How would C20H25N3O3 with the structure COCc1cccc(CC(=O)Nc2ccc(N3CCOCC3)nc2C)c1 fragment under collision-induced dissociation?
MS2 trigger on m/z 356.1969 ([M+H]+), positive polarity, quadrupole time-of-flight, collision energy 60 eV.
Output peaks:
148.0878 999 C8H10N3+
176.0827 746 C9H10N3O+
105.0711 571 C8H9+
107.0618 437 C6H7N2+
150.1032 361 C8H12N3+
136.0881 318 C7H10N3+
174.0669 236 C9H8N3O+
108.0695 206 C6H8N2+
